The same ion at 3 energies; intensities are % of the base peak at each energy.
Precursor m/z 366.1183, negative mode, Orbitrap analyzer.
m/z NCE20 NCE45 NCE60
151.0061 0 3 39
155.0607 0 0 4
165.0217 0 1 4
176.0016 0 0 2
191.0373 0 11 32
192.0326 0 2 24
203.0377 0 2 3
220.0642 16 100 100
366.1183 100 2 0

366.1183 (C18H19ClF2N3O-) is most intense at low collision energy but is overtaken by 220.0642 (C11H11ClN3-) at high collision energy.
1. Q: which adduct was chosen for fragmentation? [M-H]-
2. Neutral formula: C18H20ClF2N3O
3. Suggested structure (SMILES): C1CC(C(=O)N2CCCC2c2nc3ccc(Cl)cc3[nH]2)CCC1(F)F
